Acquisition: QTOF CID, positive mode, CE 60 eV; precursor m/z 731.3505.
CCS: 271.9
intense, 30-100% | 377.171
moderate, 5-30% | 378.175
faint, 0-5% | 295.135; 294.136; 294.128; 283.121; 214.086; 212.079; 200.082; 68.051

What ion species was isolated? [2M+Na]+
How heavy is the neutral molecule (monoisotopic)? 354.1804
Deduce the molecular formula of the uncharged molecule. C18H22N6O2
Any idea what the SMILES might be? Cc1ccnc(C(=O)NC2CCC(=O)N(C3CC3)C2c2nccn2C)n1
Which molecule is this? N-[(2R,3R)-1-cyclopropyl-2-(1-methyl-1H-imidazol-2-yl)-6-oxopiperidin-3-yl]-4-methylpyrimidine-2-carboxamide
